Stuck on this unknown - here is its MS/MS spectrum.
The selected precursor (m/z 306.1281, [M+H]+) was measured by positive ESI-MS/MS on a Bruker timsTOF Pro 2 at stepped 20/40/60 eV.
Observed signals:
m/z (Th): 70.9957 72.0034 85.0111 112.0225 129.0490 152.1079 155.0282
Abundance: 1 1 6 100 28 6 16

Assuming [M+H]+, what neutral mass results? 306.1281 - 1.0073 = 305.1208 Da.
Accurate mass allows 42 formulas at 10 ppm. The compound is C15H19N3O2S (+3.4 ppm, 8 rings plus double bonds).
So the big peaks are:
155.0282 C6H7N2OS+, loss of C9H13NO
152.1079 C9H14NO+, loss of C6H6N2OS
129.0490 C5H9N2S+, loss of C10H11NO2
112.0225 C5H6NS+, loss of C10H14N2O2
Confirmed: Cc1ccc(OCCNC(=O)NCc2ncc(C)s2)cc1 (C15H19N3O2S).
